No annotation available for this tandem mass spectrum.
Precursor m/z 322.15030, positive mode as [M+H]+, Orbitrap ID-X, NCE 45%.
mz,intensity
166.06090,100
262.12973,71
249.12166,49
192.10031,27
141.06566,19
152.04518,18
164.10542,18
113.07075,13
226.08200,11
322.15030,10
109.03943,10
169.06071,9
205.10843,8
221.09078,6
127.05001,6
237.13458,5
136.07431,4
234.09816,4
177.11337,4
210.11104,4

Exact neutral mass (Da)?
321.1437
Report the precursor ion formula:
C14H20N5O4+
Interpret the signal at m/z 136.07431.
C6H8N4+
So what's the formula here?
C14H19N5O4
Structural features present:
ester; methoxy; pyrrolidine; imidazole; pyrimidine
Can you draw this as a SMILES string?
O=c1c2c(nc(N3CCCC3)n2CC(=O)OC)n(C)c(=O)n1C
